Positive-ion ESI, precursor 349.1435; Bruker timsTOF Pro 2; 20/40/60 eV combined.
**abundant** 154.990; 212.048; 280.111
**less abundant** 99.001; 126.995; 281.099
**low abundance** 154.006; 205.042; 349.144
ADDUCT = [M+H]+
FORMULA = C17H21ClN4O2
GROUPS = amide; benzene ring; aryl chloride
SMILES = CC(Cn1cncn1)NC(=O)c1cc(Cl)ccc1OC1CCCC1
NAME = 5-chloro-2-(cyclopentyloxy)-N-[1-(1H-1,2,4-triazol-1-yl)propan-2-yl]benzamide
